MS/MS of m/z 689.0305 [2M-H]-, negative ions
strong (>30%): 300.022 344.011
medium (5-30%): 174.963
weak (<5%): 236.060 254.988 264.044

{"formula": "C12H12ClN3O5S", "fragments": "344.011 C12H11ClN3O5S-; 174.963 C6H4ClO2S-", "smiles": "O=C(O)c1ccc(S(=O)(=O)Nc2cnn(CCO)c2)cc1Cl", "instrument": "Bruker timsTOF Pro 2", "collision_energy": "stepped 20/40/60 eV", "ccs": "231.9"}
